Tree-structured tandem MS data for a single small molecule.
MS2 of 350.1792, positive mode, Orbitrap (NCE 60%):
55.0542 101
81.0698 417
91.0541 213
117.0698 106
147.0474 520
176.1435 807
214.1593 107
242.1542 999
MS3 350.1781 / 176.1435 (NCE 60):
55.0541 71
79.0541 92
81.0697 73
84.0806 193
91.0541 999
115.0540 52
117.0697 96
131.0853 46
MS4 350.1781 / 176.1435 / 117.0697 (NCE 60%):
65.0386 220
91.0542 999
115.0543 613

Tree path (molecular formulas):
C19H28NO3S+, minus C7H10O3S gives C12H18N+, minus C3H9N gives C9H9+
{"adduct": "[M+H]+", "formula": "C19H27NO3S", "smiles": "O=C(CC1CCCS(=O)(=O)C1)N1CCC(Cc2ccccc2)CC1"}
